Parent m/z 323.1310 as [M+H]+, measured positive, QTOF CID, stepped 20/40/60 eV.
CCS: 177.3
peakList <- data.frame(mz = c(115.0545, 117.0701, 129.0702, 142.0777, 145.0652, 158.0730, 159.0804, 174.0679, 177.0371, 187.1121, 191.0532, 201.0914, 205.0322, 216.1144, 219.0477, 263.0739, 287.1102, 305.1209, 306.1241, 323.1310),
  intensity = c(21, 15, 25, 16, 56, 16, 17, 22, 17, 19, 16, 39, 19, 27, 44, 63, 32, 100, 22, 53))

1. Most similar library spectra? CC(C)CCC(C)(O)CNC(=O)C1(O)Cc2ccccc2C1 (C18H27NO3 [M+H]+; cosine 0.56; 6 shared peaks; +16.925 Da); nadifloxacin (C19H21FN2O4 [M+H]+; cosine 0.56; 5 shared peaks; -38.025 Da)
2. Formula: C17H22O4S
3. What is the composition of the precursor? C17H23O4S+
4. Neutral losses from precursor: H2O (water) to 305.1209, H4O2 (two waters) to 287.1102
5. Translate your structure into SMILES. Cc1cc2oc(=O)cc(CSCC(O)CO)c2cc1C(C)C
6. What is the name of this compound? 4-{[(2,3-dihydroxypropyl)sulfanyl]methyl}-7-methyl-6-(propan-2-yl)-2H-chromen-2-one
